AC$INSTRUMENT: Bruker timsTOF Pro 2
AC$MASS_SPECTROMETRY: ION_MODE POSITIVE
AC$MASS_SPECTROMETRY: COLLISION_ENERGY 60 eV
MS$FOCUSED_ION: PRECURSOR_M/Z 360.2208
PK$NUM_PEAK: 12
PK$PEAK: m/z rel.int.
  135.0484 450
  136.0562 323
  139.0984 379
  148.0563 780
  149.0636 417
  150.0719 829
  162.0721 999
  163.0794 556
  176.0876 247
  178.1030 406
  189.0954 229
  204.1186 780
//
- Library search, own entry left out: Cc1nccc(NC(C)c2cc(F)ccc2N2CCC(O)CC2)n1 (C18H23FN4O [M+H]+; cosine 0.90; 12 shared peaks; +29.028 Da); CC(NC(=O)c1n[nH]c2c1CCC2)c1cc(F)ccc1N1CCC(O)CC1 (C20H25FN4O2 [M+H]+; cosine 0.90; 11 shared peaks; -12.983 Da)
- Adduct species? [M+H]+
- Formulas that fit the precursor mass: C10H29N7O7 (+1.9 ppm), C21H30ClN3 (+1.9 ppm), C19H26FN5O (+3.9 ppm), C15H32ClF2N3O2 (-4.4 ppm); 28 CHNOPSFCl formulas within 10 ppm
- MolecularFormula: C19H26FN5O
- What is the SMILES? CC(Nc1ccnc(N(C)C)n1)c1cc(F)ccc1N1CCC(O)CC1
